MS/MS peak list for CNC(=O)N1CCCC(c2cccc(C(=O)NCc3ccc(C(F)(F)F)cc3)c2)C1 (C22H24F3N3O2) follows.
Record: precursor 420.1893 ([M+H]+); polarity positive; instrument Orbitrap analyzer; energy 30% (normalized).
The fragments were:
188.107 4
214.086 100
216.102 6
263.139 18
363.168 5
389.147 10
420.190 4
